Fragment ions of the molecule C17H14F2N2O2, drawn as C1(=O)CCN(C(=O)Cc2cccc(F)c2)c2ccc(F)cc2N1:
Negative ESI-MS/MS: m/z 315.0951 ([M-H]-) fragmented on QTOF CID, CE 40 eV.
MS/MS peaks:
115.019|4 <C8H3O->
135.026|83
135.037|100 <C7H4FN2->
137.053|43 <C7H6FN2->
151.031|3 <C7H4FN2O->
161.053|7
179.063|8 <C9H8FN2O->
Collision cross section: 169.7
